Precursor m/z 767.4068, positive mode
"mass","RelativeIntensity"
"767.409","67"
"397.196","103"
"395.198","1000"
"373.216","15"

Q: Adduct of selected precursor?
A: [2M+Na]+
Q: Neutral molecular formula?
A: C18H32N2O4S
Q: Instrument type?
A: Bruker timsTOF Pro 2
Q: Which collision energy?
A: 20/40/60 eV combined
Q: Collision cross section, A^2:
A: 267.4
